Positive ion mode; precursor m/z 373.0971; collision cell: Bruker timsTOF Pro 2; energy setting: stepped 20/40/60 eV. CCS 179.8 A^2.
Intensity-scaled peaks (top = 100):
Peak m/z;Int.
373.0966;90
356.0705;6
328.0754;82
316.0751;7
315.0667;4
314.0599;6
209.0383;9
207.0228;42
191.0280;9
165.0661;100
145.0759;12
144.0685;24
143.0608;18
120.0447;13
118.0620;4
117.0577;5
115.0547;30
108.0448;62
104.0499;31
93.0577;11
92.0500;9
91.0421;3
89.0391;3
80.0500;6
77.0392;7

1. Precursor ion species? [M+H]+
2. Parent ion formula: C17H17N4O4S+
3. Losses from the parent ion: CH3NO (formamide (or NH3 + CO)) to 328.0754
4. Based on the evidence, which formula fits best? C17H16N4O4S
5. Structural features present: amide, aniline nitrogen, sulfonamide, benzene ring, pyrazole
6. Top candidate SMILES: c1cc(OCC(N)=O)ccc1NS(=O)(=O)c1cnn(-c2ccccc2)c1
